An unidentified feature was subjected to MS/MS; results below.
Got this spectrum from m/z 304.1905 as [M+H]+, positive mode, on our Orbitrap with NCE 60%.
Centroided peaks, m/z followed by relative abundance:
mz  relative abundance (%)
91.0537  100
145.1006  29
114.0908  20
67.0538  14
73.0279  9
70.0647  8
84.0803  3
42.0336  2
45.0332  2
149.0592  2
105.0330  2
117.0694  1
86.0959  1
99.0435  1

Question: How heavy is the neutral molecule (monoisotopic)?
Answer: 303.1834
Question: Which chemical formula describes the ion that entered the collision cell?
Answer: C18H26NO3+
Question: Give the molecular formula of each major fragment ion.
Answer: 145.1006 C11H13+, 114.0908 C6H12NO+, 91.0537 C7H7+
Question: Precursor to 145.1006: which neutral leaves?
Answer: C7H13NO3
Question: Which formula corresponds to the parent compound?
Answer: C18H25NO3
Question: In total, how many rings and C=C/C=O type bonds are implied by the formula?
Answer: 7
Question: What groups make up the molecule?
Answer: ester; tertiary amine; benzene ring; morpholine
Question: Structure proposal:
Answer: O=C(OCCN1CCOCC1)C1(c2ccccc2)CCCC1
